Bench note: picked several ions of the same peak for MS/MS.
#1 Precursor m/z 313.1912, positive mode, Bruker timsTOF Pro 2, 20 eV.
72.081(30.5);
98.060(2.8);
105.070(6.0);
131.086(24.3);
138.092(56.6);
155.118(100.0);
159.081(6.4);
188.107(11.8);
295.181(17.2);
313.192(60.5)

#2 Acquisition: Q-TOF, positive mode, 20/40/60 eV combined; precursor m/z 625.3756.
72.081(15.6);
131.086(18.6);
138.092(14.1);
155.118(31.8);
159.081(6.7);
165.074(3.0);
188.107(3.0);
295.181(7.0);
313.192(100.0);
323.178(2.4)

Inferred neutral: 312.1839 from 313.1912 as [M+H]+, 312.1842 from 625.3756 as [2M+H]+
{"formula": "C19H24N2O2", "fragments": "from the [M+H]+ precursor, 295.181 C19H23N2O+, 155.118 C8H15N2O+, 138.092 C8H12NO+, 131.086 C10H11+, 72.081 C4H10N+", "smiles": "C1C(=O)N(C2CC2)CC1CNC(=O)CC=Cc1ccc(C)cc1"}
